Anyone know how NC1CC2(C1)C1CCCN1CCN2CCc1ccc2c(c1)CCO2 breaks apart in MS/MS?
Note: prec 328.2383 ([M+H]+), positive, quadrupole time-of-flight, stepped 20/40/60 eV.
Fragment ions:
91.055 (14)[C7H7+] 94.066 (9)[C6H8N+] 107.050 (6)[C7H7O+] 117.071 (4)[C9H9+] 119.086 (9)[C9H11+] 122.097 (37)[C8H12N+] 124.113 (5)[C8H14N+] 128.063 (5)[C10H8+] 129.069 (3)[C10H9+] 132.058 (5) 136.113 (4)[C9H14N+] 137.108 (22)[C8H13N2+] 139.124 (3)[C8H15N2+] 147.081 (96)[C10H11O+] 153.139 (3)[C9H17N2+] 165.139 (8)[C10H17N2+] 190.123 (5)[C12H16NO+] 270.173 (7)[C17H22N2O+] 311.212 (18)[C20H27N2O+] 328.238 (100)[C20H30N3O+]
CCS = 177.0
